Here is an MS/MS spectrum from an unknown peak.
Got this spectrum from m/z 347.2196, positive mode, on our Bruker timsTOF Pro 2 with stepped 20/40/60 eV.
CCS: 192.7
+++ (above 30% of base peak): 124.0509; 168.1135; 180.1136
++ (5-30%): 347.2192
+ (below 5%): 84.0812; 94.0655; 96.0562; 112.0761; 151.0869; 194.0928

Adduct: [M+H]+
Neutral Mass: 346.2117
Fragments: 194.0928 C9H12N3O2+, 180.1136 C9H14N3O+, 168.1135 C8H14N3O+, 124.0509 C5H6N3O+, 96.0562 C4H6N3+
Diagnostic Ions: 84.0812 = tetrahydropyridinium (piperidine type)
Formula: C17H26N6O2
Smiles: n1c(C)noc1C1CCN(C(=O)Nc2cc(C)n(C(C)CC)n2)CC1
